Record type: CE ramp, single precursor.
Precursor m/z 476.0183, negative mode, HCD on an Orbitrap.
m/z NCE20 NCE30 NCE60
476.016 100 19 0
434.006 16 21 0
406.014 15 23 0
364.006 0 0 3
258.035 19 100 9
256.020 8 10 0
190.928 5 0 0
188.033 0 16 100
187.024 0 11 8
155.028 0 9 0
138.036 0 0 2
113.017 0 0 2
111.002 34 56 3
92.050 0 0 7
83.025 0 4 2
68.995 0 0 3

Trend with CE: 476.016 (C15H12F6N3O4S2-) dominant early, 188.033 (C8H5F3NO-) dominant late.
1. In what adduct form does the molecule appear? [M-H]-
2. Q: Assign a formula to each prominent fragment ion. 434.006 C13H10F6N3O3S2-; 406.014 C14H11F3N3O4S2-; 188.033 C8H5F3NO-; 111.002 C4H3N2S-
3. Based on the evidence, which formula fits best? C15H13F6N3O4S2
4. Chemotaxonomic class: Sulfanilides
5. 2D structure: c1cc(C(O)(C(F)(F)F)C(F)(F)F)ccc1NS(=O)(=O)c1sc(NC(C)=O)nc1C
